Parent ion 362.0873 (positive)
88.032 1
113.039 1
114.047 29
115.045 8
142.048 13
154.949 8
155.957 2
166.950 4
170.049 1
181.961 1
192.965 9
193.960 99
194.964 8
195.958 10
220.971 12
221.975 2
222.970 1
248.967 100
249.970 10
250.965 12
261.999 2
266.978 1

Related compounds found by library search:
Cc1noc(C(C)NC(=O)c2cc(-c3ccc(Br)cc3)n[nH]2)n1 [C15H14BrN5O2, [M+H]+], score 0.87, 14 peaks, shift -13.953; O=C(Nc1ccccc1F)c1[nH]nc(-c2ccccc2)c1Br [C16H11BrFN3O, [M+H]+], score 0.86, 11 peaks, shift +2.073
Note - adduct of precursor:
[M+H]+
Based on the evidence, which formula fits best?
C17H20BrN3O
Which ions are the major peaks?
248.967 C10H6BrN2O+, 220.971 C9H6BrN2+, 154.949 C6H4Br+
Q: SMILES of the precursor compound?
CN(C(=O)c1cc(-c2ccc(Br)cc2)[nH]n1)C1CCCCC1
MS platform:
Bruker timsTOF Pro 2
Energy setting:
60 eV
Collision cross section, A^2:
182.3
